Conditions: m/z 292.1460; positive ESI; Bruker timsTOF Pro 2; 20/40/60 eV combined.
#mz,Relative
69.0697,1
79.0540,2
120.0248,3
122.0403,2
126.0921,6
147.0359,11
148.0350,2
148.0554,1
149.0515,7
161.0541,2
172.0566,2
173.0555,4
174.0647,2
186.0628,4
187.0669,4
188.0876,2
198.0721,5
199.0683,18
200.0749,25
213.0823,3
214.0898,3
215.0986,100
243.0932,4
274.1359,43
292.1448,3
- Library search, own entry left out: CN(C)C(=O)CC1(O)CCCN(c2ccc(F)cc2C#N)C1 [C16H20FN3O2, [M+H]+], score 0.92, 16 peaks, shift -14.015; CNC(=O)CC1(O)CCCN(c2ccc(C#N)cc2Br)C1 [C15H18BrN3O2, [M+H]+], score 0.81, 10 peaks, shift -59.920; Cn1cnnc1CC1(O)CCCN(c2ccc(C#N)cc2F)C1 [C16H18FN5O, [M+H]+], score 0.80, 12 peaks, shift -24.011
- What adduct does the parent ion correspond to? [M+H]+
- Candidate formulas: C16H22NO2P (-0.3 ppm), C17H22ClNO (-0.9 ppm), C15H18FN3O2 (+1.4 ppm), C14H23ClFNO2 (-4.8 ppm), C8H15F2N9O (+6.7 ppm); 18 CHNOPSFCl formulas within 10 ppm
- Formula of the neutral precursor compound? C15H18FN3O2
- Proposed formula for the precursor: C15H19FN3O2+
- Product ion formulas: 274.1359 C15H17FN3O+; 215.0986 C13H12FN2+; 200.0749 C12H9FN2+; 199.0683 C12H8FN2+; 147.0359 C8H4FN2+
- Structure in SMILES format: CNC(=O)CC1(O)CCCN(c2ccc(F)cc2C#N)C1
- Identity: 2-[1-(2-cyano-4-fluorophenyl)-3-hydroxypiperidin-3-yl]-N-methylacetamide
